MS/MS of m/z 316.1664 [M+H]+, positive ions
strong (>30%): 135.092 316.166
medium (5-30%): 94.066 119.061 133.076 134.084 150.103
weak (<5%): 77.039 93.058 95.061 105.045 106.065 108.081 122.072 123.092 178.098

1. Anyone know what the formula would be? C17H21N3O3
2. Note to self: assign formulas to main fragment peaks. 150.103 C8H12N3+; 135.092 C8H11N2+; 134.084 C8H10N2+
3. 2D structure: COc1ccc(OCC(=O)NC2CCCc3c2cnn3C)cc1
4. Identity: 2-(4-methoxyphenoxy)-N-(1-methyl-4,5,6,7-tetrahydro-1H-indazol-4-yl)acetamide
5. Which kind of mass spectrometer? Bruker timsTOF Pro 2
6. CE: stepped 20/40/60 eV
7. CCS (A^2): 170.0
